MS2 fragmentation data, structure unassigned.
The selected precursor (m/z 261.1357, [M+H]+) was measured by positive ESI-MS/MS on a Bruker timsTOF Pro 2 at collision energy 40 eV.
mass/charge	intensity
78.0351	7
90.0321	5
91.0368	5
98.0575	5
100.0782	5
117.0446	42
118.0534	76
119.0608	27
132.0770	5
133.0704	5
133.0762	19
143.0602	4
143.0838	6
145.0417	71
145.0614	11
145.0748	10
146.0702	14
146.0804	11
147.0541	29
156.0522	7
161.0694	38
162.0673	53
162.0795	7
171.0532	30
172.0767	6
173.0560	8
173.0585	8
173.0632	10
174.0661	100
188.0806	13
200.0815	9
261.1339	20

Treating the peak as [M+H]+ leaves a neutral of 261.1357 - 1.0073 = 260.1284 Da.
Candidates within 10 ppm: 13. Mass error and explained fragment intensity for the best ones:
C10H17FN4O3 -0.2 ppm, 49%
C11H21N2O3P -2.1 ppm, 56%
C12H21ClN2O2 -2.8 ppm, 49%
C13H16N4O2 +4.2 ppm, 82%
C8H16F4N4O +9.2 ppm, 54%
m/z 171.0532 cannot arise from C11H21N2O3P, but from C13H16N4O2 it is readily C10H7N2O+.
The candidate C13H16N4O2 wins on explained fragment intensity; error +4.2 ppm, RDBE 8.
Fragment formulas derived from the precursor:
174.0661 C9H8N3O+, loss of morpholine (C4H9NO)
171.0532 C10H7N2O+, loss of C3H10N2O
162.0673 C8H8N3O+, loss of C5H9NO
147.0541 C8H7N2O+, loss of C5H10N2O
119.0608 C7H7N2+, loss of C6H10N2O2
118.0534 C7H6N2+, loss of C6H11N2O2
117.0446 C7H5N2+, loss of C6H12N2O2
Pieces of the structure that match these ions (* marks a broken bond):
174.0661 *CNC(=O)c1ccc2nccn2c1
162.0673 *NC(=O)c1ccc2nccn2c1
147.0541 *C(=O)c1ccc2nccn2c1
119.0608 *c1ccc2nccn2c1
It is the C13H16N4O2 compound drawn as O=C(NCC1CNCCO1)c1ccc2nccn2c1.
